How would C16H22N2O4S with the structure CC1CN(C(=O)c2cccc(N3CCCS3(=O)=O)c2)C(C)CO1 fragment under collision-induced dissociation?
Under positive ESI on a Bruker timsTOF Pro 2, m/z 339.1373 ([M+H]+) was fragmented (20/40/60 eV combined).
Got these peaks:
104.0498, 24.1 C7H6N+
105.0702, 5.5
117.0577, 9.8 C8H7N+
132.0809, 5.9 C9H10N+
196.0435, 10.2 C9H10NO2S+
224.0382, 100.0 C10H10NO3S+
226.0360, 6.4
339.1380, 28.8 C16H23N2O4S+
